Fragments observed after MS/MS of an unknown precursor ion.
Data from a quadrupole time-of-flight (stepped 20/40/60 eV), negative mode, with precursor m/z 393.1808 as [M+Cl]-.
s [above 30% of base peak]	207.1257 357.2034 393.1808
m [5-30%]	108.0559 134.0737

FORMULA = C18H26N6O2
NAME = N-[(3S,4S)-3-[(2-methylpyrimidin-4-yl)amino]oxan-4-yl]-2-(1,3,5-trimethyl-1H-pyrazol-4-yl)acetamide
SMILES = Cc1nccc(NC2COCCC2NC(=O)Cc2c(C)nn(C)c2C)n1
